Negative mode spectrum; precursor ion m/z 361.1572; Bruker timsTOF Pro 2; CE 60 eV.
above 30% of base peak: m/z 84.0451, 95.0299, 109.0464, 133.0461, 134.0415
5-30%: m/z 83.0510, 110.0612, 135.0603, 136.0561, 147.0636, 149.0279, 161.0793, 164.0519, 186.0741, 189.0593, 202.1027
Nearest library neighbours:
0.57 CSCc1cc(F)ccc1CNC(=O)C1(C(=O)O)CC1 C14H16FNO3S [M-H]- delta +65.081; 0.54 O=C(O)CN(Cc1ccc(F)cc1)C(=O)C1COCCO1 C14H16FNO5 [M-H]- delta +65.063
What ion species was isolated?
[M-H]-
Formula:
C19H23FN2O4
Structure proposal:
O=C(O)CN(Cc1ccc(F)cc1)C(=O)C1CCCN(C(=O)C2CC2)C1
